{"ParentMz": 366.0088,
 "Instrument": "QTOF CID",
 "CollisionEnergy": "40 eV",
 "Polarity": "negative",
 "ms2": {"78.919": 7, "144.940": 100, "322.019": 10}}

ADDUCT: [M-H]-
NEUTRAL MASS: 367.0168
FORMULA: C14H14BrN3O4
DIAGNOSTIC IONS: 78.919 = bromide
GROUPS: carboxylic acid, amide, pyrrolidine, furan, pyrazole, aryl bromide
SMILES: Brc1cnn(Cc2ccc(C(=O)N3CCCC3C(=O)O)o2)c1
